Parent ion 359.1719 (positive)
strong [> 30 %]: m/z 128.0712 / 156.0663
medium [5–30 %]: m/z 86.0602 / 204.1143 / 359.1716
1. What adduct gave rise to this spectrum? [M+H]+
2. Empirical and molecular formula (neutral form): C18H22N4O4
3. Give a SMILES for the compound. CC(=O)N1CCOCC1C(=O)N1CCN(c2nc3ccccc3o2)CC1
4. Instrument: Bruker timsTOF Pro 2
5. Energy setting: 20 eV
6. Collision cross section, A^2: 174.7
